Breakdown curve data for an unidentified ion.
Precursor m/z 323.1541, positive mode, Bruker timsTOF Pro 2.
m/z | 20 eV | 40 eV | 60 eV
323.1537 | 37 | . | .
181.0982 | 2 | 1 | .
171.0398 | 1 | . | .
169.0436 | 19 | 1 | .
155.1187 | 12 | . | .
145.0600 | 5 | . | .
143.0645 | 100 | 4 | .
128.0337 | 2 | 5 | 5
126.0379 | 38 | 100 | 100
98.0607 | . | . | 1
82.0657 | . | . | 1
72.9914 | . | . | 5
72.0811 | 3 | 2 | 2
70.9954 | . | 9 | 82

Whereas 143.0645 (C6H11N2S+) is the most intense fragment under gentle conditions, 126.0379 (C6H8NS+) prevails under harsh ones.
1. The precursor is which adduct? [M+H]+
2. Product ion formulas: 169.0436 C7H9N2OS+, 155.1187 C8H15N2O+, 143.0645 C6H11N2S+, 126.0379 C6H8NS+
3. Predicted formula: C15H22N4O2S
4. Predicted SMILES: CCc1nc(CNC(=O)NCC2CC(=O)N(C3CC3)C2)cs1
